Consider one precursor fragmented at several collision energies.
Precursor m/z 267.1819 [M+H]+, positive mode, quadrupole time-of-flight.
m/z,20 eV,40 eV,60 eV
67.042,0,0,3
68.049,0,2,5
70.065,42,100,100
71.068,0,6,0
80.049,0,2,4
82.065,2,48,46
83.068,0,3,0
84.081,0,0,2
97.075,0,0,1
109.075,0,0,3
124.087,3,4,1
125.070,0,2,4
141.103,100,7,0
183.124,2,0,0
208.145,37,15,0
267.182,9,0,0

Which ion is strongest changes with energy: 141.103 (C7H13N2O+) at the low end, 70.065 (C4H8N+) at the high end.
FRAGMENTS: 208.145 C11H18N3O+; 141.103 C7H13N2O+; 82.065 C5H8N+; 70.065 C4H8N+
FORMULA: C13H22N4O2
SMILES: CCCCc1nc(CN2CCCC2C(=O)NC)no1
NAME: 1-[(5-butyl-1,2,4-oxadiazol-3-yl)methyl]-N-methylpyrrolidine-2-carboxamide
